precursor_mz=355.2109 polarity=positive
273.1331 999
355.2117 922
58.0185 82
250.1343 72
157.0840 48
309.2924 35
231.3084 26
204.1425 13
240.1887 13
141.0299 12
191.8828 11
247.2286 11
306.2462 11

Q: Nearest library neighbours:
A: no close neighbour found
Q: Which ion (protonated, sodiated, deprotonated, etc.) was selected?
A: [M+Na]+
Q: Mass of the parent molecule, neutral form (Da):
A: 332.2212
Q: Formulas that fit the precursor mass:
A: C18H28N4O2 (+1.4 ppm), C11H25FN10O (+6.0 ppm), C16H27F3N4 (+8.7 ppm); 15 CHNOPSFCl formulas within 10 ppm
Q: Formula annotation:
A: C18H28N4O2
Q: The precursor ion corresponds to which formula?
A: C18H28N4NaO2+
Q: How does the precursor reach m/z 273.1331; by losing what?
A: C6H10
Q: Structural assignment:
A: CCC1(CC)CNC(=O)C1NC(=O)c1ccn(C2CCCCC2)n1
Q: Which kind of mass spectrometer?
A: Bruker timsTOF Pro 2
Q: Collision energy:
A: 40 eV
Q: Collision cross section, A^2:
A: 194.5
